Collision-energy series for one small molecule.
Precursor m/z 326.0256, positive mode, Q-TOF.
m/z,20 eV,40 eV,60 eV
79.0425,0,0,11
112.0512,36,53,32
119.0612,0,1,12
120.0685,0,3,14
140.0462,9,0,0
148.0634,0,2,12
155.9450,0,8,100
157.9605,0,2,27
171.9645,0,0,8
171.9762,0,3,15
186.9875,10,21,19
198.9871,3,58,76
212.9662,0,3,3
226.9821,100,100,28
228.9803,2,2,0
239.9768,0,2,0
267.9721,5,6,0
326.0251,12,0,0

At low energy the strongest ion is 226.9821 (C8H8BrN2O+), but at high energy 155.9450 (C5H3BrN+) outgrows it.
Ion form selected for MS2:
[M+H]+
Note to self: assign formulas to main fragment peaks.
226.9821 C8H8BrN2O+; 198.9871 C7H8BrN2+; 186.9875 C6H8BrN2+; 157.9605 C5H5BrN+; 155.9450 C5H3BrN+; 120.0685 C7H8N2+; 119.0612 C7H7N2+; 112.0512 C4H6N3O+
Chemical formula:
C11H12BrN5O2
Give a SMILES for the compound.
CN(C(=O)Cn1ncn(C)c1=O)c1cc(Br)ccn1
